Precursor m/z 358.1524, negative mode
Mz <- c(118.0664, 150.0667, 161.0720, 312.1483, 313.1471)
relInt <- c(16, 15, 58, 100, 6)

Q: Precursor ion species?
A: [M+HCOO]-
Q: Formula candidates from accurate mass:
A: C16H19N5O2 (+1.0 ppm), C11H20ClN9 (+3.8 ppm), C14H24N3O3P (-4.3 ppm), C13H25F2NO3S (+6.0 ppm), C9H24FN7S2 (+7.5 ppm); 26 CHNOPSFCl formulas within 10 ppm
Q: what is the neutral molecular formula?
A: C16H19N5O2
Q: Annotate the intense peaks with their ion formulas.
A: 312.1483 C16H18N5O2-; 161.0720 C9H9N2O-; 150.0667 C7H8N3O-; 118.0664 C8H8N-
Q: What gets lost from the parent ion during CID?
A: CH2O2 (formic acid from the adduct) to 312.1483
Q: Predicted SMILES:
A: CC(NC(=O)NCc1ccccn1)c1ccc(NC(N)=O)cc1
Q: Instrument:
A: Bruker timsTOF Pro 2
Q: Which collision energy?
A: 20/40/60 eV combined
Q: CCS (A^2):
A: 180.5
